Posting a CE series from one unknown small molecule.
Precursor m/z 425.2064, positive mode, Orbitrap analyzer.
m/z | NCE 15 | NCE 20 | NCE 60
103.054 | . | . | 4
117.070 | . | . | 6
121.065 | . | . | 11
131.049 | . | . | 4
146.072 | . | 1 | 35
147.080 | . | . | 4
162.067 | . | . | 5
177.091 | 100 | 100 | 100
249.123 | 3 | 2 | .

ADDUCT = [M+H]+
FRAGMENTS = 177.091 C11H13O2+, 146.072 C10H10O+, 121.065 C8H9O+
FORMULA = C24H28N2O5
SMILES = COCCn1ccc2c(OCC(=O)NC3CCc4cc(OC)c(OC)cc43)cccc21
